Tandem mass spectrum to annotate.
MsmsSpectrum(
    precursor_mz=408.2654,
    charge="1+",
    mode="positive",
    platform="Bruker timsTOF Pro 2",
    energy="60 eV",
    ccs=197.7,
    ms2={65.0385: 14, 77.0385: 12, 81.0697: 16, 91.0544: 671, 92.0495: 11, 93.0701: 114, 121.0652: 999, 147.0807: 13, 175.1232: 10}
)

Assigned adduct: [M+H]+. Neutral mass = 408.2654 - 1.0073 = 407.2581 Da.
Mass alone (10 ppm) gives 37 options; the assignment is C25H33N3O2, error +2.1 ppm, RDBE 11.
Candidate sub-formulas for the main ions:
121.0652 C8H9O+, loss of C17H25N3O
93.0701 C7H9+, loss of C18H25N3O2
91.0544 C7H7+, loss of C18H27N3O2
Structure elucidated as COc1ccccc1C1(C(=O)NC2CCN(Cc3ccncc3)CC2)CCCCC1; its formula is C25H33N3O2.
